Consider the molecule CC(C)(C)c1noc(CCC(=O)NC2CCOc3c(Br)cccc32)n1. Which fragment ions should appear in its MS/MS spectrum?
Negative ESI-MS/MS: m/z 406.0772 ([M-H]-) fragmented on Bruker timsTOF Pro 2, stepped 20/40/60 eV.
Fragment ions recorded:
406.0767 100 C18H21BrN3O3-
197.9555 58 C7H5BrNO-
378.0453 44 C16H17BrN3O3-
78.9186 18 Br-
225.9863 17 C9H9BrNO-
170.9454 12 C6H4BrO-
335.0414 8
196.1094 3 C9H14N3O2-
251.9645 3 C10H7BrNO2-
Collision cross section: 196.8
